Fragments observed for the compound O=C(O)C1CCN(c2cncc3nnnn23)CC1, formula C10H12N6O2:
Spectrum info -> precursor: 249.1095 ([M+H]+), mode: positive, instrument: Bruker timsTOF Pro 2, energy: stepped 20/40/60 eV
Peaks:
|M/Z|Abundance [%]|ion|
|:-:|:-:|:-:|
|148.087|100||
|221.103|78||
|194.092|75||
|110.035|50||
|121.051|39||
|147.067|38||
|94.040|36||
|175.098|31||
|82.066|24|C5H8N+|
|193.072|20||
|128.071|19|C6H10NO2+|
|109.051|17||
|120.056|14||
|80.051|14|C5H6N+|
|112.076|12|C6H10NO+|
|133.076|12||
Ion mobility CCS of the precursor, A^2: 157.3
